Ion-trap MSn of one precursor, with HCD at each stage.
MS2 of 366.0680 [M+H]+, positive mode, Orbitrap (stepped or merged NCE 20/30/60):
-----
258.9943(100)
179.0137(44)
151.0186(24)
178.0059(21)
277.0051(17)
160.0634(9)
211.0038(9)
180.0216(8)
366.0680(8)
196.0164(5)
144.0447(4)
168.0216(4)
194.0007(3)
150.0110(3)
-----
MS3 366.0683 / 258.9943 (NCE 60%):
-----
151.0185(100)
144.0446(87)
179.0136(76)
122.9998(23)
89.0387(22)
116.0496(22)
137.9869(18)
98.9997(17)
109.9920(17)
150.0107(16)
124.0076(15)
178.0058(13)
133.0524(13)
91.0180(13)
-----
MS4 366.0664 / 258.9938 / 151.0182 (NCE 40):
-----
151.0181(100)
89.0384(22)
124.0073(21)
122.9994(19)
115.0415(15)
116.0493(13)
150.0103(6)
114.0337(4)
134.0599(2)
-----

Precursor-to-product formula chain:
C16H17ClN3O3S+, minus C7H9N gives C9H8ClN2O3S+, minus CH2NO3S gives C8H6ClN+
Formula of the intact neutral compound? C16H16ClN3O3S. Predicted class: Organoheterocyclic compounds > Diazanaphthalenes > Benzodiazines. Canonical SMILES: c1(S(N)(=O)=O)cc2c(cc1Cl)NC(C)N(c1ccccc1C)C2=O. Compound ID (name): BIDD:GT0410.
